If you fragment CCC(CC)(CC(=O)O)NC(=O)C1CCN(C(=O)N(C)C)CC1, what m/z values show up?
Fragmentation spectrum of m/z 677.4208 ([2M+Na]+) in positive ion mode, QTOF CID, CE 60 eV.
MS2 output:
222.122/676 [C9H17N3NaO2+]  223.106/505  265.116/47  350.205/999 [C16H29N3NaO4+]
